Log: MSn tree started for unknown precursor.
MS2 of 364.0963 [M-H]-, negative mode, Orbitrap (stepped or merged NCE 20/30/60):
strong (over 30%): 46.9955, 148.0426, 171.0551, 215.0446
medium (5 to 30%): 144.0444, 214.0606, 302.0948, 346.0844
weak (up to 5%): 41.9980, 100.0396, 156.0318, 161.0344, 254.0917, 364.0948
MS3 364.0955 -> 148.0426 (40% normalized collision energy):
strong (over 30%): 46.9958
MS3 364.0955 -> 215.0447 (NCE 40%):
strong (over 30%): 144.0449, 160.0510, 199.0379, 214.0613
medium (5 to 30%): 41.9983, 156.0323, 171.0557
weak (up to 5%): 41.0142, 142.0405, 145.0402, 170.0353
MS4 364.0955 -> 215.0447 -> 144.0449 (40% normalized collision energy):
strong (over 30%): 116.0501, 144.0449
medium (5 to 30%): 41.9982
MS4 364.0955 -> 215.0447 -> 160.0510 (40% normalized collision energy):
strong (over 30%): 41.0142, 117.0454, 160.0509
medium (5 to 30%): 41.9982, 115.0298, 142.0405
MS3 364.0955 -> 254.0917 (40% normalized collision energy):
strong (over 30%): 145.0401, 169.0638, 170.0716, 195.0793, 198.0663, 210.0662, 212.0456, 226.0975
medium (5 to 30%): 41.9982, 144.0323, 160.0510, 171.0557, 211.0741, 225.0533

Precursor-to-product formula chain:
C16H18N3O5S- -(C11H8N2O3)-> C5H10NO2S-
C16H18N3O5S- -(C5H11NO2S)-> C11H7N2O3-
C16H18N3O5S- -(C2H6O3S)-> C14H12N3O2-
1. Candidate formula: C16H19N3O5S
2. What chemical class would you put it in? Organic acids and derivatives > Carboxylic acids and derivatives
3. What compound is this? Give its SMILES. CSCCC(NC(=O)C(C)n1c(=O)[nH]c2ccccc2c1=O)C(=O)O
4. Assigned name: EiM07-17664
